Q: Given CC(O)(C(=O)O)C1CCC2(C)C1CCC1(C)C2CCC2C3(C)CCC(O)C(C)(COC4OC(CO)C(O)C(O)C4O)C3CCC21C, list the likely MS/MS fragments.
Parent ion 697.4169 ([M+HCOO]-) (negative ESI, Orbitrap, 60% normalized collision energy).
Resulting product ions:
mzs = [55.019, 59.013, 71.013, 73.029, 83.013, 85.029, 86.001, 87.008, 89.024, 99.008, 101.024, 113.024, 119.035, 173.045, 443.353, 605.405]
intensities = [46, 962, 525, 185, 141, 218, 57, 82, 289, 56, 1000, 187, 120, 46, 46, 66]
